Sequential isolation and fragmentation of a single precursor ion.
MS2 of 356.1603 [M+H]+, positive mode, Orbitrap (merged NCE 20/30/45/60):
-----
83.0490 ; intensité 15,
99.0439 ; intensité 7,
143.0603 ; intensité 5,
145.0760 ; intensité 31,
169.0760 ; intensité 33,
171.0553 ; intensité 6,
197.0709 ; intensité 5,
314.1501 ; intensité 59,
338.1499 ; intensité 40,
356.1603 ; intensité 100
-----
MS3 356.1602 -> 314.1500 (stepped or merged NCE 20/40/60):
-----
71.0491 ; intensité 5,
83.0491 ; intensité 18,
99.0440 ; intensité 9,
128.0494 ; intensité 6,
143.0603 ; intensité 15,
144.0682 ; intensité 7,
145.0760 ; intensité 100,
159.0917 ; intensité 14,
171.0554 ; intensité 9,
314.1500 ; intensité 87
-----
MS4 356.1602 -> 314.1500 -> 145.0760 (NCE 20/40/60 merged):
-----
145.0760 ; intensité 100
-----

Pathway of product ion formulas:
C19H22N3O4+ -(C2H2O)-> C17H20N3O3+ -(C8H11NO3)-> C9H9N2+
- Formula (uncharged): C19H21N3O4
- Class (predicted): Organoheterocyclic compounds / Quinolines and derivatives
- Structure, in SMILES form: C(C)(=O)Nc1cccc2c(C(=O)N3CCC4(CC3)OCCO4)ccnc12
- Compound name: N-(4-{1,4-DIOXA-8-AZASPIRO[4.5]DECANE-8-CARBONYL}QUINOLIN-8-YL)ACETAMIDE
